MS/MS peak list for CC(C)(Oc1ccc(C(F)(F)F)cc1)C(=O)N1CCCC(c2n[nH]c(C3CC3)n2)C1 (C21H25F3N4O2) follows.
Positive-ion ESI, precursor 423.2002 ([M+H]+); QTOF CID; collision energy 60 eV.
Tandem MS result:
69.034 18 [C4H5O+]
124.088 8
124.113 6 [C8H14N+]
136.088 61
145.026 9 [C7H4F3+]
162.103 32
163.037 7 [C7H6F3O+]
163.101 15
164.119 18
175.037 7
176.119 38 [C10H14N3+]
191.130 100
193.145 18 [C10H17N4+]
205.146 13
233.176 43 [C13H21N4+]
261.170 6 [C14H21N4O+]
Ion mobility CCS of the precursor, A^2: 191.9
